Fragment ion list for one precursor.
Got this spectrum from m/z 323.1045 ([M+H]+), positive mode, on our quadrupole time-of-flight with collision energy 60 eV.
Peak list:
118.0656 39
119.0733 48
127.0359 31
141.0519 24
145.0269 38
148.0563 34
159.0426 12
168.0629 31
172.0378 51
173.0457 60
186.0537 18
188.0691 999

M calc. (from [M+H]+): 323.1045 - 1.0073 = 322.0972 Da
We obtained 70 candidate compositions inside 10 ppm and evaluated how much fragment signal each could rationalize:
C11H11F5N6 +2.1 ppm, 100%
C8H13ClF2N10 -2.8 ppm, 100%
C13H17F3N2O2S +2.9 ppm, 99%
C11H14N8O2S +3.7 ppm, 100%
C13H12F2N6O2 -5.5 ppm, 100%
Explained-intensity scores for C13H17F3N2O2S and C11H11F5N6 are indistinguishable; the molecular formula is C13H17F3N2O2S (+2.9 ppm, RDBE 5).
Sub-formulas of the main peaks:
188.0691 C9H9F3N+, loss of C4H9NO2S
172.0378 C8H5F3N+, loss of C5H13NO2S
145.0269 C7H4F3+, loss of C6H14N2O2S
119.0733 C8H9N+, loss of C5H9F3NO2S
118.0656 C8H8N+, loss of C5H10F3NO2S
Structural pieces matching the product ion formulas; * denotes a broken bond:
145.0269 *c1cccc(C(F)(F)F)c1
Conclusion: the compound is CCS(=O)(=O)N1CCN(c2cccc(C(F)(F)F)c2)CC1, formula C13H17F3N2O2S.
